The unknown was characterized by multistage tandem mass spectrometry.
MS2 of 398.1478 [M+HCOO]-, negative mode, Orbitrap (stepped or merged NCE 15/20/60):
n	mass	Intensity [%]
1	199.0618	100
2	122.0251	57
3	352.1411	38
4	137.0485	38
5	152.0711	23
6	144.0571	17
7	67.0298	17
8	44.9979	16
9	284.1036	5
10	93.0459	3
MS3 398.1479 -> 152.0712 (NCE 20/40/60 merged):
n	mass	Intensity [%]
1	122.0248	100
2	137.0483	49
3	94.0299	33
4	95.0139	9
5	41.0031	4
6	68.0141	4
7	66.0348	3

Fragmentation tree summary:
C19H20N5O5- -(C11H10N4O3)-> C8H10NO2-
formula	C18H19N5O3
smiles	COc1ccc(OC)c(NC(=O)NCc2cccnc2-n2ccnc2)c1
